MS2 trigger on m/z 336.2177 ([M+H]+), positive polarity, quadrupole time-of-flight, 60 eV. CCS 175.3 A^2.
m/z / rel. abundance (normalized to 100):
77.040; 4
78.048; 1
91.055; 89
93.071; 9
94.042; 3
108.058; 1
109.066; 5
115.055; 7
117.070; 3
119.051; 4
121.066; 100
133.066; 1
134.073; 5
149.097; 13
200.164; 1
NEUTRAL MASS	335.2097
PRECURSOR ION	C19H30NO4+
FRAGMENTS	149.097 C10H13O+, 121.066 C8H9O+, 91.055 C7H7+
DIAGNOSTIC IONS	77.040 = phenyl
FORMULA	C19H29NO4
RDBE	6
GROUPS	amide, methoxy, benzene ring, morpholine
SMILES	COCC1CN(C(=O)C(C)(C)c2ccccc2OC)CC(C)(C)O1
NAME	1-[6-(methoxymethyl)-2,2-dimethylmorpholin-4-yl]-2-(2-methoxyphenyl)-2-methylpropan-1-one
